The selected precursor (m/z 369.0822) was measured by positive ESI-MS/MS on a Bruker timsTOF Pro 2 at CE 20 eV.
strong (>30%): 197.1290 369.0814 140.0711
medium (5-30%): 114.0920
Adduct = [M+H]+
Formula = C16H21BrN2O3
Fragments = 197.1290 C10H17N2O2+, 140.0711 C7H10NO2+, 114.0920 C6H12NO+
Smiles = CC(CNC(=O)N1CC2CCC(C1)O2)Oc1ccccc1Br
Name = N-[2-(2-bromophenoxy)propyl]-8-oxa-3-azabicyclo[3.2.1]octane-3-carboxamide
